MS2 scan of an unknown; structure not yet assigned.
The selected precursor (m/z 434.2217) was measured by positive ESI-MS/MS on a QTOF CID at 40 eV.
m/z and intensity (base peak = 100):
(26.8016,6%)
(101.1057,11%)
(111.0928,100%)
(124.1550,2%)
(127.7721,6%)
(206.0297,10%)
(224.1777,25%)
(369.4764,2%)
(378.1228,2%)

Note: [M+H]+ assumed; M = 434.2217 - 1.0073 = 433.2144 Da.
Accurate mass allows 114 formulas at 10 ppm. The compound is C21H31N5O3S (-0.8 ppm, 9 rings plus double bonds).
Explaining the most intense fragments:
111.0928 C6H11N2+, loss of C15H21N3O3S
101.1057 C5H13N2+, loss of C16H19N3O3S
Substructure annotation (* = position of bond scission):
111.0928 *CN1CCN(C*)CC1
The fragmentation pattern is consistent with NC(=O)CSc1ccccc1NC(=O)CN1CCN(CC(=O)N2CCCCC2)CC1, formula C21H31N5O3S.
